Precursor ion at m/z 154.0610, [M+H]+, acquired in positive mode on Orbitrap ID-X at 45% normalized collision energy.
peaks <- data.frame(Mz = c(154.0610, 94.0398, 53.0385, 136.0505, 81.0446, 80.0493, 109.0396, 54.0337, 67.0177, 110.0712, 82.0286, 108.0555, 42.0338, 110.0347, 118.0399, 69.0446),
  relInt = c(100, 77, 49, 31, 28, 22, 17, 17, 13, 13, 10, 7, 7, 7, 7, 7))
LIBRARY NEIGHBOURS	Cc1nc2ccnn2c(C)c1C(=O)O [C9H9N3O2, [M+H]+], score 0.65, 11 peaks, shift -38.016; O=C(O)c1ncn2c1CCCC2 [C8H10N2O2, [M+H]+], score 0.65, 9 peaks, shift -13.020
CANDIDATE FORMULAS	C6H7N3O2 (-0.7 ppm)
FORMULA	C6H7N3O2
FRAGMENTS	136.0505 C6H6N3O+, 110.0712 C5H8N3+, 109.0396 C5H5N2O+, 94.0398 C4H4N3+, 81.0446 C4H5N2+
SMILES	O=C(O)c1cnn2c1NCC2
